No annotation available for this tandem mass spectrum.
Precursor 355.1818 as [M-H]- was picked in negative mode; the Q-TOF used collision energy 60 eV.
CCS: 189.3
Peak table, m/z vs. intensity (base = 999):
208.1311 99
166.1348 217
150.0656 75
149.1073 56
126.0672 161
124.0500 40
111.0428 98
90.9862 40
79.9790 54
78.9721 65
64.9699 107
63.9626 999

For [M-H]- the neutral molecule weighs 355.1818 + 1.0073 = 356.1891.
Filtering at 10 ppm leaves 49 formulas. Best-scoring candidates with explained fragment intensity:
C13H29FN4O4S -0.8 ppm, 89%
C14H33N2O4PS -2.2 ppm, 95%
C16H28N4O3S +2.4 ppm, 97%
C10H29N8O2PS +5.3 ppm, 92%
Consensus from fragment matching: C16H28N4O3S (+2.4 ppm error, RDBE 5).
Interpretation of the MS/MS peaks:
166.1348 C9H16N3-, loss of C7H11NO3S
150.0656 C7H8N3O-, loss of C9H19NO2S
126.0672 C5H8N3O-, loss of C11H19NO2S
64.9699 HO2S-, loss of C16H26N4O
63.9626 O2S-, loss of C16H27N4O
Output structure Cn1nc(CC2CCCCC2NS(=O)(=O)CC2CCC2)n(C)c1=O, formula C16H28N4O3S.
